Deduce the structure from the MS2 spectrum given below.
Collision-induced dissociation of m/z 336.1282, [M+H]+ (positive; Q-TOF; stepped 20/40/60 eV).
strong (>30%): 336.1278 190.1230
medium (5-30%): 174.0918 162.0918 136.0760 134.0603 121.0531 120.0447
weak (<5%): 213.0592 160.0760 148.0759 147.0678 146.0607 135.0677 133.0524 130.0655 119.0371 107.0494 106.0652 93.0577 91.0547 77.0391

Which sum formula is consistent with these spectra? C17H19ClFN3O. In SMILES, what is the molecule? COc1ccccc1N1CCC(Nc2ncc(Cl)cc2F)CC1.
